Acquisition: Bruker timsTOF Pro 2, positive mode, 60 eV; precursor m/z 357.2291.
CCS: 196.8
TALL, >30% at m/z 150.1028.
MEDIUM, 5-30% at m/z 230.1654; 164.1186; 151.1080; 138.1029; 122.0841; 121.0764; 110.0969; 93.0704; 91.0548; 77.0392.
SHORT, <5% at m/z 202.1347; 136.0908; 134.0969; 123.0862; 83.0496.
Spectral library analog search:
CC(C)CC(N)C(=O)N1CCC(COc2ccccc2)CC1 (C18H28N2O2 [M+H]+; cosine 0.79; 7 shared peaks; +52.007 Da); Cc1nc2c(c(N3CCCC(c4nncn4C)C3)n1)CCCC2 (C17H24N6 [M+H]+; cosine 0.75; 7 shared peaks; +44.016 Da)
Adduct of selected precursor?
[M+H]+
Molecular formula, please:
C20H28N4O2
Peak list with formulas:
230.1654 C14H20N3+; 150.1028 C8H12N3+; 138.1029 C7H12N3+; 121.0764 C7H9N2+; 91.0548 C7H7+
Please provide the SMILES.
CCc1nc(C)cc(N2CCC3(NC(=O)C4C5COCC54)CCCC23)n1
